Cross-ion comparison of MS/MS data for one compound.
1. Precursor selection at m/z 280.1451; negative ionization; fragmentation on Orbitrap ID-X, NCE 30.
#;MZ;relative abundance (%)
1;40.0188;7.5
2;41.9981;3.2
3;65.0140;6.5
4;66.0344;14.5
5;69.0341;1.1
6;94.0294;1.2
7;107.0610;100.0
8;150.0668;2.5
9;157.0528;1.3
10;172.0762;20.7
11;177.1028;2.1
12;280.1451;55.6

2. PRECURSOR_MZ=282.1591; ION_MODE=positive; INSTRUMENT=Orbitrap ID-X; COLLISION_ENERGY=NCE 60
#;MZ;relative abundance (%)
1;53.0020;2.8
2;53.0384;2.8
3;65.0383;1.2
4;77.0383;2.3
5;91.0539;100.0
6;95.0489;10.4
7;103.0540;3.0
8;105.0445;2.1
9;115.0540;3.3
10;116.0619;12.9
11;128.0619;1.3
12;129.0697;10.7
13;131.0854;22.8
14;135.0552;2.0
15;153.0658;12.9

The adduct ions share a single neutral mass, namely 281.1524 from 280.1451 as [M-H]-, 281.1518 from 282.1591 as [M+H]+.
Molecular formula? C17H19N3O. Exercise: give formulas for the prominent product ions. from the [M+H]+ precursor, 131.0854 C10H11+, 129.0697 C10H9+, 116.0619 C9H8+, 115.0540 C9H7+, 91.0539 C7H7+. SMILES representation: O=C(NC(c1ccccc1)C1CC1)c1cc(C2CC2)[nH]n1.
